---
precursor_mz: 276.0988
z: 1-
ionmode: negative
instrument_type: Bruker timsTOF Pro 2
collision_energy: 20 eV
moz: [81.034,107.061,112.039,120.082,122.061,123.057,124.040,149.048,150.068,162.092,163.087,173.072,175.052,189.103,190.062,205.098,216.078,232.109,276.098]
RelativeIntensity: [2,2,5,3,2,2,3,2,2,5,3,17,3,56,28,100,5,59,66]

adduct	[M-H]-
formula	C13H15N3O4
smiles	Cc1cc(C(=O)Nc2cnn(C(C)(C)C(=O)O)c2)co1
